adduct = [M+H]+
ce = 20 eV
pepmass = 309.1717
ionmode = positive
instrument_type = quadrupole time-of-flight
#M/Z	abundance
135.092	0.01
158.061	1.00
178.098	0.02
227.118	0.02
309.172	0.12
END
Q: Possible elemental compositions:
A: C18H20N4O (+2.3 ppm), C12H22F2N4O3 (-5.1 ppm), C13H26FN2O3P (-6.8 ppm), C12H25ClN4O3 (+9.4 ppm), C11H25N4O4P (+10.0 ppm); 25 CHNOPSFCl formulas within 10 ppm
Q: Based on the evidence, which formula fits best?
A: C18H20N4O
Q: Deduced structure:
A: Cn1nccc1C1CCCN1C(=O)c1cccc2c1ccn2C
